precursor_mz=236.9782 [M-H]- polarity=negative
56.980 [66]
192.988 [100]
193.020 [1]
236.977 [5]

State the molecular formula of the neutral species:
C11H7ClO2S
What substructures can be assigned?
carboxylic acid; benzene ring; thiophene; aryl chloride
Best-matching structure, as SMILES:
O=C(O)c1ccc(-c2ccc(Cl)cc2)s1
Which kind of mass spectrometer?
Orbitrap ID-X
Energy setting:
merged NCE 15/20/60
